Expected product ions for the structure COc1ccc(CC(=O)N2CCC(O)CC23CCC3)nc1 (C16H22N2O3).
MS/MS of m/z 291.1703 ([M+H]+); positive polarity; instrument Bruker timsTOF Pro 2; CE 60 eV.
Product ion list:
Ion m/z | 77.0390 | 79.0425 | 79.0549 | 80.0499 | 90.0350 | 91.0545 | 92.0503 | 93.0584 | 93.0705 | 94.0653 | 105.0717 | 118.0294 | 122.0610 | 124.0758 | 135.0338 | 150.0557
abundance | 928 | 240 | 1000 | 135 | 449 | 739 | 413 | 89 | 160 | 145 | 123 | 511 | 183 | 171 | 184 | 811
ann | C6H5+ | C5H5N+ | C6H7+ | C5H6N+ | C6H4N+ | C7H7+ | C6H6N+ | C6H7N+ | C7H9+ | C6H8N+ | C8H9+ | C7H4NO+ | C7H8NO+ | C7H10NO+ | C7H5NO2+ | C8H8NO2+
